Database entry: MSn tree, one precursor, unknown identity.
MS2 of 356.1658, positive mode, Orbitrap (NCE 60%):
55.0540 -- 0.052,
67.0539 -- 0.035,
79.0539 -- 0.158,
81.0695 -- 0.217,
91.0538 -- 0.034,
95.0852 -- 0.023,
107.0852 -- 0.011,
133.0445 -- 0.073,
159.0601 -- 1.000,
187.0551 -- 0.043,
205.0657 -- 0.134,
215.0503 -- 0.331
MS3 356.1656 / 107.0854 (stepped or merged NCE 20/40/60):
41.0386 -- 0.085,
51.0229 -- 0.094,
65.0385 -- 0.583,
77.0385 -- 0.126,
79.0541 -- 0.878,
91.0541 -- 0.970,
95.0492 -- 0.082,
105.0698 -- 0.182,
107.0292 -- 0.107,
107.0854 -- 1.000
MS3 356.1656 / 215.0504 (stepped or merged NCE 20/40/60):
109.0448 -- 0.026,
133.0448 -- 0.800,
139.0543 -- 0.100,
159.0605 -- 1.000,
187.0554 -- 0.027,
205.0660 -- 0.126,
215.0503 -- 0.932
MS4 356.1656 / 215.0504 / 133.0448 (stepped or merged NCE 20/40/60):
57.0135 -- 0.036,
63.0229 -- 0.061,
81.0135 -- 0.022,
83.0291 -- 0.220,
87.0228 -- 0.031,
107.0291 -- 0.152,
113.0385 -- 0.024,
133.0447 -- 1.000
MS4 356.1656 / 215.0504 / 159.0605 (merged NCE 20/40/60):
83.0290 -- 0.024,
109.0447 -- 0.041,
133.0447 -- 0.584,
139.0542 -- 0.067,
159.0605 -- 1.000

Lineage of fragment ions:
C21H23FNO3+, minus C13H12FNO3 gives C8H11+
C21H23FNO3+, minus C8H15NO gives C13H8FO2+, minus C2O2 gives C11H8F+
Question: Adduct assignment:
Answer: [M+H]+
Question: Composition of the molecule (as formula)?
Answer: C21H22FNO3
Question: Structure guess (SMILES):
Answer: O=C(NC1CCC12CCOCC2)c1cccc(Oc2ccc(F)cc2)c1
